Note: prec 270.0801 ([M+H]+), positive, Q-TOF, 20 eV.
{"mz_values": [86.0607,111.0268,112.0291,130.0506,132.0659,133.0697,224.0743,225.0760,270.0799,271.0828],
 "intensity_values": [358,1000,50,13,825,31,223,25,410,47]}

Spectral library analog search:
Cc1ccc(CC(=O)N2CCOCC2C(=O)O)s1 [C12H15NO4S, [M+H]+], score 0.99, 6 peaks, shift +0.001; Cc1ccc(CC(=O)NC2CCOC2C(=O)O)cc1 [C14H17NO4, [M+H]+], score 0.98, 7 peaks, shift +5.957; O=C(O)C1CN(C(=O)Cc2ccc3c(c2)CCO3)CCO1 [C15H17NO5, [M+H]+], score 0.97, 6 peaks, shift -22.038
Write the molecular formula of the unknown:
C12H15NO4S
What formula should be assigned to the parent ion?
C12H16NO4S+
Which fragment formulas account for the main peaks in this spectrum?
132.0659 C5H10NO3+; 111.0268 C6H7S+; 86.0607 C4H8NO+
Groups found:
carboxylic acid; amide; morpholine; thiophene
Putative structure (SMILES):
Cc1ccc(CC(=O)N2CCOC(C(=O)O)C2)s1
